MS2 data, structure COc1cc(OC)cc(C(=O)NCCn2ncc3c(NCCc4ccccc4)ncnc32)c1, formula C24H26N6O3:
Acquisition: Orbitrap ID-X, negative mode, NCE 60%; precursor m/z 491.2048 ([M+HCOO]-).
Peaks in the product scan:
MZ	relative abundance	assignment
134.047	100	C5H4N5-
148.062	26	C6H6N5-
238.110	24	C13H12N5-
146.047	14	C6H4N5-
91.055	5	C7H7-
44.998	3
192.066	3	C10H10NO3-
341.138	3	C16H17N6O3-
107.036	3
160.063	2	C7H6N5-
